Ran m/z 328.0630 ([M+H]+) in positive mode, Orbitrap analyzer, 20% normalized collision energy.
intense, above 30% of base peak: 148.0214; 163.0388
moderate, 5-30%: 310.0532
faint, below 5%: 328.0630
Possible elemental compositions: C12H13F4NO3S (+1.5 ppm), C10H15F6NS2 (+2.2 ppm), C17H13NO4S (-2.5 ppm), C14H15Cl2N3O2 (+4.9 ppm); 43 CHNOPSFCl formulas within 5 ppm. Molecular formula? C17H13NO4S. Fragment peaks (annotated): 310.0532 C17H12NO3S+; 163.0388 C9H7O3+; 148.0214 C8H6NS+. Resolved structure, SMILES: O=C(OCc1nc2ccccc2s1)c1ccc2c(c1)OCCO2.
